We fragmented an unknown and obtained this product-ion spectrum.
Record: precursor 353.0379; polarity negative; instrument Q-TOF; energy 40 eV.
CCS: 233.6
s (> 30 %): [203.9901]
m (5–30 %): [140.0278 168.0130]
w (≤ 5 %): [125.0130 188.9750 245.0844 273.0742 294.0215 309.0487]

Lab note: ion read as [M-H]-, so M = 353.0379 + 1.0073 = 354.0452 Da.
There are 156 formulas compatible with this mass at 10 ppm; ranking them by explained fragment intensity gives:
C12H16ClFN2O5S -0.2 ppm, 100%
C11H16FN2O6PS +0.3 ppm, 100%
C14H13ClFN4O2P +0.9 ppm, 100%
C15H15ClN2O4S +3.0 ppm, 98%
Fragment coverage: C15H15ClN2O4S equals C12H16ClFN2O5S. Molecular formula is C15H15ClN2O4S (+3.0 ppm, RDBE 9).
Fragments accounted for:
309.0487 C14H14ClN2O2S-, loss of carbon dioxide (CO2)
203.9901 C7H7ClNO2S-, loss of C8H7NO2
168.0130 C7H6NO2S-, loss of C8H8ClNO2
Conclusion: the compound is Cc1cccnc1CNS(=O)(=O)c1cc(C)c(Cl)c(C(=O)O)c1, formula C15H15ClN2O4S.
